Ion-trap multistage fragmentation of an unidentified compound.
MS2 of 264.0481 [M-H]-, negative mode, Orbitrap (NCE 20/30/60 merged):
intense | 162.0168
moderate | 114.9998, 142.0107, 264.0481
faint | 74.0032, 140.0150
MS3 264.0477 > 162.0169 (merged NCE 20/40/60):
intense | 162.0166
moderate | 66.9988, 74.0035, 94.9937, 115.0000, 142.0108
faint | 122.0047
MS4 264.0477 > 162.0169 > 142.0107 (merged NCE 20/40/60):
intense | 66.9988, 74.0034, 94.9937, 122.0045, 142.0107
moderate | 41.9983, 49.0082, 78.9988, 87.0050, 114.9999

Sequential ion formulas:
C10H9F3NO4- -(C4H6O3)-> C6H3F3NO- -(FH)-> C6H2F2NO-
1. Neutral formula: C10H10F3NO4
2. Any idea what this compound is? 2-hydroxy-2-methyl-3-[2-oxo-5-(trifluoromethyl)-1,2-dihydropyridin-1-yl]propanoic acid
3. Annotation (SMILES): CC(O)(Cn1cc(C(F)(F)F)ccc1=O)C(=O)O
